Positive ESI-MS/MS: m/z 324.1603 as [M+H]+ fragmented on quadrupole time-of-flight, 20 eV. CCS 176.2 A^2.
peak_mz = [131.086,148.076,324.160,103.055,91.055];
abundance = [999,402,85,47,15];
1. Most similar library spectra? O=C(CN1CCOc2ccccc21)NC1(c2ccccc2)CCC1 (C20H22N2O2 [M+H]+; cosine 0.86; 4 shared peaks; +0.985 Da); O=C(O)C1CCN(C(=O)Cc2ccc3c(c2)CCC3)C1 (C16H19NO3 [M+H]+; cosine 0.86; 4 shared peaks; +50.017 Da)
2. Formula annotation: C20H21NO3
3. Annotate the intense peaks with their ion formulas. 148.076 C9H10NO+; 131.086 C10H11+; 103.055 C8H7+
4. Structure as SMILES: O=C(O)c1ccccc1CCNC(=O)C1(c2ccccc2)CCC1
5. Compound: 2-{2-[(1-phenylcyclobutyl)formamido]ethyl}benzoic acid
